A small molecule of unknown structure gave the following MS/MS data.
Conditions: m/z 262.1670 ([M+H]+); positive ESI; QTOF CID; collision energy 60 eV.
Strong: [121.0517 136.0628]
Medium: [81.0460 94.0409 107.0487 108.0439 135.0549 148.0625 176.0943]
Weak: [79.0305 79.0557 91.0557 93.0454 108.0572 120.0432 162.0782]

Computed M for [M+H]+: 262.1670 - 1.0073 = 261.1597
Candidate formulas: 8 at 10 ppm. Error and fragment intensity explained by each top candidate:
C10H20FN5O2 -1.5 ppm, 83%
C13H19N5O +2.9 ppm, 100%
C11H24N3O2P -3.4 ppm, 81%
C12H24ClN3O -4.1 ppm, 71%
Highest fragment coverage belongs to C13H19N5O, which deviates by +2.9 ppm and has RDBE 7.
Fragment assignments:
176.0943 C8H10N5+, loss of C5H10O
148.0625 C6H6N5+, loss of C7H14O
136.0628 C5H6N5+, loss of C8H14O
121.0517 C5H5N4+, loss of C8H15NO
107.0487 C7H7O+, loss of C6H13N5
Likely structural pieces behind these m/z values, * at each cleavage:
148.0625 *CNc1ccc2nncn2n1
136.0628 *Nc1ccc2nncn2n1
121.0517 *c1ccc2nncn2n1
So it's CC1(C)CC(CNc2ccc3nncn3n2)CCO1, which fits C13H19N5O.
WARNING: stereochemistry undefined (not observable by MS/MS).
